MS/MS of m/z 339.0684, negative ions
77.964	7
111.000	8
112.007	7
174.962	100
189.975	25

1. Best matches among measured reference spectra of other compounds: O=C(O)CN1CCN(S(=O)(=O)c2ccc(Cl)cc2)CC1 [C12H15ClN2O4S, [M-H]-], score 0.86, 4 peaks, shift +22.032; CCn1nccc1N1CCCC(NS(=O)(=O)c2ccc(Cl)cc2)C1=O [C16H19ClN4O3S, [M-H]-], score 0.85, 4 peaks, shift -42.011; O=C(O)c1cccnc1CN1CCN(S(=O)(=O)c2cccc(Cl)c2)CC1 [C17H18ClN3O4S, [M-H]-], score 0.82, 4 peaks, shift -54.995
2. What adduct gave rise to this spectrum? [M-H]-
3. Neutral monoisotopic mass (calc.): 340.0761
4. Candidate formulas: C14H17ClN4O2S (-1.2 ppm), C8H18F2N2O8S (+1.4 ppm), C12H21O7PS (+3.3 ppm), C13H15F3O7 (-3.9 ppm), C12H10F2N6O4 (+7.4 ppm); 109 CHNOPSFCl formulas within 10 ppm
5. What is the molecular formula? C14H17ClN4O2S
6. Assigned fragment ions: 189.975 C6H5ClNO2S-, 174.962 C6H4ClO2S-, 112.007 C6H5Cl-, 111.000 C6H4Cl-, 77.964 NO2S-
7. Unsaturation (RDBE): 8
8. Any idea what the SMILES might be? N1(S(=O)(=O)c2cccc(Cl)c2)CCN(Cc2cnc[nH]2)CC1
9. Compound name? 1-(3-chlorobenzenesulfonyl)-4-[(1H-imidazol-5-yl)methyl]piperazine
10. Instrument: Bruker timsTOF Pro 2
11. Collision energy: 60 eV
12. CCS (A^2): 168.7
